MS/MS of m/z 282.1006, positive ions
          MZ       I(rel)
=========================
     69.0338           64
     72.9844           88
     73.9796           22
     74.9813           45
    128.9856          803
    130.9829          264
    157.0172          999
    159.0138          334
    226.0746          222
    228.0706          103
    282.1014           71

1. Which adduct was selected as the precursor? [M+H-H2O]+
2. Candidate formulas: C13H18ClN3O3 (+0.7 ppm), C11H17N5O3S (-4.4 ppm), C19H13N3O (-6.6 ppm), C13H21Cl2F2N (+6.6 ppm); 33 CHNOPSFCl formulas within 10 ppm
3. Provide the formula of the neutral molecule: C13H18ClN3O3
4. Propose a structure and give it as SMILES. CCn1ncc(Cl)c1C(=O)N(CC(C)C(=O)O)C1CC1
5. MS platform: Bruker timsTOF Pro 2
6. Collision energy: stepped 20/40/60 eV
7. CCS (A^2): 156.3
